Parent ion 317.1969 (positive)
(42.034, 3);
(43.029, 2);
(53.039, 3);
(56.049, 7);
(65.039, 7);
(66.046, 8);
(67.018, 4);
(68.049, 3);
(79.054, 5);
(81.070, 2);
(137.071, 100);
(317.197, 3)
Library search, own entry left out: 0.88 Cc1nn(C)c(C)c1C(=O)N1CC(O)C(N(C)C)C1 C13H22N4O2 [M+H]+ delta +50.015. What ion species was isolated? [M+H]+. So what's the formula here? C17H24N4O2. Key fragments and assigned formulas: 137.071 C7H9N2O+, 56.049 C3H6N+, 42.034 C2H4N+. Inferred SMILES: O=C(c1c(C)nn(C)c1C)N(C)Cc1ncc(C)c(OC)c1C. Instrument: Orbitrap ID-X, MSn scans merged into one pseudo-MS2. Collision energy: stepped or merged NCE 20/30/40/60.
